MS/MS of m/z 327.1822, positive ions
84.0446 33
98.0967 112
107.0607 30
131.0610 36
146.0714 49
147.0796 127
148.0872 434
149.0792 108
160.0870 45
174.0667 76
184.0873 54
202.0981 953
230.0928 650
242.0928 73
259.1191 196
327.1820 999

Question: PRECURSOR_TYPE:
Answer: [M+H]+
Question: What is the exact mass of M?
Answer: 326.1743
Question: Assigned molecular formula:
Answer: C18H22N4O2
Question: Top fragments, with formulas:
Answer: 230.0928 C12H12N3O2+; 202.0981 C11H12N3O+; 148.0872 C8H10N3+
Question: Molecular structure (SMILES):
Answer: Cc1nc2cc(NC(=O)C3CC(=O)N(C4CCCC4)C3)ccc2[nH]1
Question: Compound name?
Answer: 1-cyclopentyl-N-(2-methyl-1H-1,3-benzodiazol-5-yl)-5-oxopyrrolidine-3-carboxamide
Question: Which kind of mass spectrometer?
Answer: Bruker timsTOF Pro 2
Question: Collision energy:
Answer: 20/40/60 eV combined
Question: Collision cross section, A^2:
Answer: 190.7
